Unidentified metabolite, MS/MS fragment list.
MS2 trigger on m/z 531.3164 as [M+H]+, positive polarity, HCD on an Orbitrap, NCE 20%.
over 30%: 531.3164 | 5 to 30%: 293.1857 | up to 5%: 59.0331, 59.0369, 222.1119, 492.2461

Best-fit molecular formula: C28H42N4O6. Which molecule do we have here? Kukoamine B. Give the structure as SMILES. c1cc(CCC(=O)NCCCNCCCCN(CCCN)C(=O)CCc2ccc(O)c(O)c2)cc(O)c1O. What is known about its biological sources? Solanum tuberosum, Lycium chinense.
